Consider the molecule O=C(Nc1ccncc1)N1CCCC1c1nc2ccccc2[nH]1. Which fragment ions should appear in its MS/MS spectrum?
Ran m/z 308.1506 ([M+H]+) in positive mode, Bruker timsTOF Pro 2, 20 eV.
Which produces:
<mz_values>70.065 119.061 121.041 188.119 214.099 308.151</mz_values>
<intensity_values>3 56 7 100 5 9</intensity_values>
<ion>"C4H8N+" "C7H7N2+" "C6H5N2O+" "C11H14N3+" "C12H12N3O+" "C17H18N5O+"</ion>
CCS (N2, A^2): 178.0
